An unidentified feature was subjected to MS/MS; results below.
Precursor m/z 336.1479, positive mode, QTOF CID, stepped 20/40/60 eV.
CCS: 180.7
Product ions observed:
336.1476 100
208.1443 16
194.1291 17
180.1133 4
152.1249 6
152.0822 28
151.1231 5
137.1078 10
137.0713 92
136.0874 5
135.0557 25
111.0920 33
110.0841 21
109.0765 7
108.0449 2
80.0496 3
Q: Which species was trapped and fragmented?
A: [M+H]+
Q: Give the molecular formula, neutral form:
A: C17H22ClN3O2
Q: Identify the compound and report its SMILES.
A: CCC(CNC(=O)c1c(C)nn(C)c1C)Oc1ccccc1Cl
